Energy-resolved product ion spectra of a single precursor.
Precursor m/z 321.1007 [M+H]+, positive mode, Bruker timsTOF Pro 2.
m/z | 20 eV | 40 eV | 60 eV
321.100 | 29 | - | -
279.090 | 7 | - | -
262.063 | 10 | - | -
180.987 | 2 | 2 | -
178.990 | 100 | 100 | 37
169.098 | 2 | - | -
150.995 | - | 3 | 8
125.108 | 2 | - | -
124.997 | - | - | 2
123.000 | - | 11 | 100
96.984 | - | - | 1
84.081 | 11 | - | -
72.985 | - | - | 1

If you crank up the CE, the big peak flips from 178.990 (C9H4ClO2+) to 123.000 (C7H4Cl+).
formula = C16H17ClN2O3
smiles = c1ccc2oc(Cl)c(C(=O)N3CCC(NC(C)=O)CC3)c2c1
name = N-[1-(2-chloro-1-benzofuran-3-carbonyl)piperidin-4-yl]acetamide
